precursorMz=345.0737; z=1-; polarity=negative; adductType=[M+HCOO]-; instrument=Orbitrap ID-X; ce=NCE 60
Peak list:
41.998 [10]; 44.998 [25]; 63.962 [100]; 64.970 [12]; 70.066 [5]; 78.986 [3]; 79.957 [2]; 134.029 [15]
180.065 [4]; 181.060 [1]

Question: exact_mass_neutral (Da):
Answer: 300.0755
Question: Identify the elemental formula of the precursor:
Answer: C11H16F3N2O5S-
Question: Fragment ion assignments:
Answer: 134.029 C4H8NO2S-; 64.970 HO2S-; 63.962 O2S-
Question: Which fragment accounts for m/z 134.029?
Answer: C4H8NO2S-
Question: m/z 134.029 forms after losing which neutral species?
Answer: C7H8F3NO3
Question: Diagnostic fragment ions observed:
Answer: 41.998 = cyanate
Question: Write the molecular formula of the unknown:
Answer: C10H15F3N2O3S
Question: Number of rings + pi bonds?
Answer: 3
Question: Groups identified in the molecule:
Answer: urea, trifluoromethyl
Question: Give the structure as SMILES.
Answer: O=C(NCC1(C(F)(F)F)CC1)N1CCS(=O)(=O)CC1
